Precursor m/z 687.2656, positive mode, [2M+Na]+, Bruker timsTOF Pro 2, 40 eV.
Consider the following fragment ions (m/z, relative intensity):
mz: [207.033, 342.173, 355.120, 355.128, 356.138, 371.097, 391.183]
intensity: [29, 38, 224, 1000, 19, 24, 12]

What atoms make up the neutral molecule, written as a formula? C17H20N2O5
Can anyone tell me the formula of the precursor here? C34H40N4NaO10+
